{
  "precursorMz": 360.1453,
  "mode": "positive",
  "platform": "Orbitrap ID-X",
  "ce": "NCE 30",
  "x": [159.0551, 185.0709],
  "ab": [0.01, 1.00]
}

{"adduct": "[M+H]+", "neutral_mass": "359.1382", "candidate_formulas": "C20H17N5O2 (-0.6 ppm), C11H23ClFN5O5 (+2.4 ppm), C9H19F6N5O3 (-3.3 ppm); 34 CHNOPSFCl formulas within 5 ppm", "formula": "C20H17N5O2", "precursor_ion": "C20H18N5O2+", "smiles": "C(NC(=O)c1cnn(-c2ccccc2)c1C)c1nccnc1-c1ccco1"}
